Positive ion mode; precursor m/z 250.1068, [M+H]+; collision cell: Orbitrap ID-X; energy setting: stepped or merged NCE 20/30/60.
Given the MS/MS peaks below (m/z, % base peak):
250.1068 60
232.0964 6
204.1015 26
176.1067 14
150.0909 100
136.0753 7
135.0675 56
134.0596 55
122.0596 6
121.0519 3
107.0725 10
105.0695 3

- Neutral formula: C13H15NO4
- Structure, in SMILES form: COc1ccc(C)cc1N1CC(C(=O)O)CC1=O
